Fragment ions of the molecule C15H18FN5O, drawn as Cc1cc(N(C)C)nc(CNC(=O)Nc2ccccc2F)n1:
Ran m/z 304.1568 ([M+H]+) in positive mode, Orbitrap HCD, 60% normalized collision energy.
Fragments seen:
large (over 30%)	167.1288 [C8H15N4+] 150.1022 [C8H12N3+] 138.1022 [C7H12N3+]
medium (5 to 30%)	193.1081 [C9H13N4O+] 109.0756 [C6H9N2+] 107.0599 [C6H7N2+] 94.0647 [C6H8N+] 44.0493 [C2H6N+]
